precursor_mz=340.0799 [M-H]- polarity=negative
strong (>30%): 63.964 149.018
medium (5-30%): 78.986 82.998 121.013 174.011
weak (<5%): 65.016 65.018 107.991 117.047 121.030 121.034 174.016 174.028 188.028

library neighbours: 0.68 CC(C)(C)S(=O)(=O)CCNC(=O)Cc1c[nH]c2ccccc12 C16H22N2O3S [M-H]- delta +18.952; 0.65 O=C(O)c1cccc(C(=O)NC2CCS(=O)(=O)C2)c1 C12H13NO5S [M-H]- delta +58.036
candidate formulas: C12H13F2N7OS (+0.4 ppm), C14H19N3O3S2 (+1.2 ppm), C11H17F6NO2S (-3.6 ppm), C17H13ClFN5 (+8.3 ppm), C10H17ClFN5O5 (-8.9 ppm); 80 CHNOPSFCl formulas within 10 ppm
formula: C14H19N3O3S2
precursor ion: C14H18N3O3S2-
smiles: s1cccc1-c1cc(C(=O)NCCS(=O)(=O)C(C)(C)C)[nH]n1
instrument: Bruker timsTOF Pro 2
collision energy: 60 eV
ccs: 184.3
